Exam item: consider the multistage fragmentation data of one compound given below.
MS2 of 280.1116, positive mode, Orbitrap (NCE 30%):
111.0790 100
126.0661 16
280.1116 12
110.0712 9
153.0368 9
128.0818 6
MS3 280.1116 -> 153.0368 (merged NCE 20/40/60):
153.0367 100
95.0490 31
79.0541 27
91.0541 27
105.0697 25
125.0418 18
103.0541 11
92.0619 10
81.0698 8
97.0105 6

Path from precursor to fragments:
C13H18N3O2S+ -(C5H9N3O)-> C8H9OS+
In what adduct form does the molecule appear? [M+H]+. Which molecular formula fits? C13H17N3O2S. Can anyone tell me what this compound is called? 3-[(3,4-dimethylbenzenesulfonyl)methyl]-4,5-dimethyl-4H-1,2,4-triazole. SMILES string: Cc1cc(S(=O)(=O)Cc2nnc(C)n2C)ccc1C.
